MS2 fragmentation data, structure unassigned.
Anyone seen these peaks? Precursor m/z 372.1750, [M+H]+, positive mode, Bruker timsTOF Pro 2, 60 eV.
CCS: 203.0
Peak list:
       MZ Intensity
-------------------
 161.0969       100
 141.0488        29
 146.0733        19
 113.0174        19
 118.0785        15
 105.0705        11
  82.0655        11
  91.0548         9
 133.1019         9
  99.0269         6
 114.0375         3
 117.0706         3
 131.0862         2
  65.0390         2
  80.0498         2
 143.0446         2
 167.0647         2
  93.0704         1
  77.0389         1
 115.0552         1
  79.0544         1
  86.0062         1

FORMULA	C20H25N3O2S
SMILES	CC(NC(=O)c1ccc(C(C)(C)C)cc1)C(=O)Nc1nc(C2CC2)cs1
